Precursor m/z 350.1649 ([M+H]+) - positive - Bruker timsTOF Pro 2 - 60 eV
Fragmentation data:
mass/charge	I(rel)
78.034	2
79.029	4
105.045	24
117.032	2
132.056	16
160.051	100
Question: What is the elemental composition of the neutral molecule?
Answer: C16H23N5O2S
Question: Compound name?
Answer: 2-methyl-N-[2-methyl-2-(1-oxo-1lambda4-thiomorpholin-4-yl)propyl]pyrazolo[1,5-a]pyrimidine-3-carboxamide
Question: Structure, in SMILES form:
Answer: CC(C)(CNC(=O)c1c(C)nn2cccnc12)N1CCS(=O)CC1
